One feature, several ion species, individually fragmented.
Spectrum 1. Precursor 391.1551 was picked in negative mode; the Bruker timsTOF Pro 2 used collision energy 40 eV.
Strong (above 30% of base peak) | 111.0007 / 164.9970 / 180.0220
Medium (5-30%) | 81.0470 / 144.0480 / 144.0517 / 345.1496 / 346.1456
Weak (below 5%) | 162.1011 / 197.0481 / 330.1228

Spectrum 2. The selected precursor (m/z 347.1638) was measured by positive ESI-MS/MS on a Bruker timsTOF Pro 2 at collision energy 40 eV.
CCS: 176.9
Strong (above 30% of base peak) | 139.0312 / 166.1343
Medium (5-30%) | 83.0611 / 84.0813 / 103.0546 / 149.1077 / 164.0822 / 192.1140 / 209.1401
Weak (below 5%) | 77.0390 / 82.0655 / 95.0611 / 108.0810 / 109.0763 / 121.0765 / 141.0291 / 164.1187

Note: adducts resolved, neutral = 346.1569 from 391.1551 as [M+HCOO]-; 346.1565 from 347.1638 as [M+H]+.
Give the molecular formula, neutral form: C18H23ClN4O
For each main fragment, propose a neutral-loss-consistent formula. from the [M+HCOO]- precursor, 345.1496 C18H22ClN4O-, 197.0481 C9H10ClN2O-, 180.0220 C9H7ClNO-, 111.0007 C6H4Cl-, 81.0470 C4H5N2-
Assigned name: N-[(1R)-1-(4-chlorophenyl)ethyl]-4-(1-methyl-1H-imidazol-5-yl)piperidine-1-carboxamide
Proposed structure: CC(NC(=O)N1CCC(c2cncn2C)CC1)c1ccc(Cl)cc1
